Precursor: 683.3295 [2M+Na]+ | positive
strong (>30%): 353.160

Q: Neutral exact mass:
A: 330.1692
Q: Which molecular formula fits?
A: C17H22N4O3
Q: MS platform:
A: Bruker timsTOF Pro 2
Q: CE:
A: 40 eV
Q: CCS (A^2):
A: 257.1
